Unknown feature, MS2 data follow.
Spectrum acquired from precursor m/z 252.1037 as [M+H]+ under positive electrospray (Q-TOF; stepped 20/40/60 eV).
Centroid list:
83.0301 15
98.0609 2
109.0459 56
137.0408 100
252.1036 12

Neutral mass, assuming [M+H]+: 252.1037 - 1.0073 = 251.0964 Da.
Taking C13H14FNO3 from the 16 candidates at 10 ppm (+2.6 ppm error, RDBE 7).
Identify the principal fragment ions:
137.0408 C8H6FO+, loss of C5H9NO2
109.0459 C7H6F+, loss of C6H9NO3; fluorobenzyl
Substructure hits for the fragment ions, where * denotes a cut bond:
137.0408 *C(=O)c1ccc(C)c(F)c1
109.0459 *c1ccc(C)c(F)c1
What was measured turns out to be Cc1ccc(C(=O)N2CCC(C(=O)O)C2)cc1F, i.e. C13H14FNO3.
